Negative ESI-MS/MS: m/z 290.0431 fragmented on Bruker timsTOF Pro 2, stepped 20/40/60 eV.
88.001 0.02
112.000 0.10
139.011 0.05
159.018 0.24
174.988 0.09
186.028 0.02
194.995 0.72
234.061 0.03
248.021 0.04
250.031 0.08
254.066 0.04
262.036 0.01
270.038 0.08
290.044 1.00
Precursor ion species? [M-H]-
Formula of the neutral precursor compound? C10H9ClF3N5
What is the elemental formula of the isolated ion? C10H8ClF3N5-
Structure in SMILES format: FC(F)(F)c1cnc(NCCc2c[nH]nn2)c(Cl)c1
